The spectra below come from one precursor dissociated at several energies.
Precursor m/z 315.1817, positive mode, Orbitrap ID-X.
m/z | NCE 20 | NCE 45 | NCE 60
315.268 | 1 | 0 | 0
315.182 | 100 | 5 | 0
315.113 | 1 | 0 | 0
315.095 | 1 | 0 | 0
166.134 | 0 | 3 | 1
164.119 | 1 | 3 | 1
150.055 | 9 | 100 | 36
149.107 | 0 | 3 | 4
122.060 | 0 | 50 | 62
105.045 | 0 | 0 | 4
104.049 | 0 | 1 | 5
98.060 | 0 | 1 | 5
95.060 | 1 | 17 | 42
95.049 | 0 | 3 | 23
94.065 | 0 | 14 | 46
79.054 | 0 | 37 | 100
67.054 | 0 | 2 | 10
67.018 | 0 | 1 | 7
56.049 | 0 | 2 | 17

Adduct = [M+H]+
Formula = C17H22N4O2
Smiles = CCc1cc(C(=O)N2CCC(Cc3cnn(C)c3)C2)cc(=O)[nH]1
